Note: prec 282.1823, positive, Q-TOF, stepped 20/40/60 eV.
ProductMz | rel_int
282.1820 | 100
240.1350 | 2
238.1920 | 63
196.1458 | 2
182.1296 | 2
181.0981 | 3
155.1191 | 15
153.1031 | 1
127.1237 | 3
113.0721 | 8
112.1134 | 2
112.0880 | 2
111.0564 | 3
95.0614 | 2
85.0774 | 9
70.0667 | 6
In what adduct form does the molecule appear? [M+H]+. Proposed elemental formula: C14H23N3O3. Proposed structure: CC(C)N1CCCC(n2nc(C(C)(C)C)oc2=O)C1=O.
